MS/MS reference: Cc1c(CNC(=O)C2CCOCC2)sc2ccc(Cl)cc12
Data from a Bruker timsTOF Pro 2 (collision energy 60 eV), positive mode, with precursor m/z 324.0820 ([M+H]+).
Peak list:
#Peak m/z;rel_int
67.0550;2
85.0644;2
115.0549;40
116.0608;20
127.0543;6
128.0628;10
134.0210;6
159.0276;11
160.0346;100
162.0226;11
195.0023;28
CCS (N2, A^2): 179.4
